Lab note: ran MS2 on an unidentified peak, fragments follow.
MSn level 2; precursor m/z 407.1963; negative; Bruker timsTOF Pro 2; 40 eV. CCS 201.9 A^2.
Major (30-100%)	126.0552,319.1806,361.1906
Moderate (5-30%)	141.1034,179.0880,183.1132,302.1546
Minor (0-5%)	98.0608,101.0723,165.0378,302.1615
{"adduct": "[M+HCOO]-", "neutral_mass": "362.1994", "precursor_ion": "C24H27N2O4-", "fragments": "361.1906 C23H25N2O2-; 319.1806 C21H23N2O-; 126.0552 C6H8NO2-", "neutral_losses": "CH2O2 (formic acid from the adduct) to 361.1906", "formula": "C23H26N2O2", "rdbe": "12", "groups": "amide, benzene ring", "smiles": "C12CC(CNC(=O)CCCNC(C)=O)C(c3ccccc31)c1ccccc12"}
